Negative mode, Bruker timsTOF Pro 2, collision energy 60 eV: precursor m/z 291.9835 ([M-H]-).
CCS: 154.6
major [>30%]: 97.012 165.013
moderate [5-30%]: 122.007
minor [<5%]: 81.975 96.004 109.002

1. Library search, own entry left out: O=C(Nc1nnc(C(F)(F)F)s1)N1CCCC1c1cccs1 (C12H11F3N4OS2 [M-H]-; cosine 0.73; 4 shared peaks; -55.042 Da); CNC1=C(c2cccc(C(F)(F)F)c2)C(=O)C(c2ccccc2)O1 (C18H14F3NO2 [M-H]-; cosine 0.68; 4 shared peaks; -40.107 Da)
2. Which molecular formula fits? C9H6F3N3OS2
3. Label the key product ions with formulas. 122.007 C6H4NS-, 97.012 C5H5S-
4. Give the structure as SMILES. Cc1ccc(C(=O)Nc2nnc(C(F)(F)F)s2)s1
